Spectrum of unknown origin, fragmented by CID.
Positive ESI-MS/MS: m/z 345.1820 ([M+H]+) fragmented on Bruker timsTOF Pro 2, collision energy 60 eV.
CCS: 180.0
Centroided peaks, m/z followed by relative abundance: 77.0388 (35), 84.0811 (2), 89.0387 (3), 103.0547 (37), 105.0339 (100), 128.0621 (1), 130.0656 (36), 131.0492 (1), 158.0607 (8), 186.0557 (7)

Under [M+H]+, neutral M equals 345.1820 - 1.0073 = 344.1747 Da.
Candidate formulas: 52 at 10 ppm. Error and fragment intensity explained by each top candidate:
C19H24N2O4 +3.2 ppm, 99%
C17H21FN6O -4.0 ppm, 97%
C14H22F2N6O2 -7.3 ppm, 93%
C12H21FN8O3 +7.7 ppm, 93%
Tied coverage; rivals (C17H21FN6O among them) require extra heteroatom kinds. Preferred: C19H24N2O4, +3.2 ppm, RDBE 9.
Consistent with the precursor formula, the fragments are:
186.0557 C11H8NO2+, loss of C8H17NO2
158.0607 C10H8NO+, loss of C9H17NO3
130.0656 C9H8N+, loss of C10H17NO4
77.0388 C6H5+, loss of C13H20N2O4; phenyl
Output: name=6-(methoxymethyl)-2,2-dimethyl-4-(2-methyl-5-phenyl-1,3-oxazole-4-carbonyl)morpholine; formula=C19H24N2O4; smiles=COCC1CN(C(=O)c2nc(C)oc2-c2ccccc2)CC(C)(C)O1
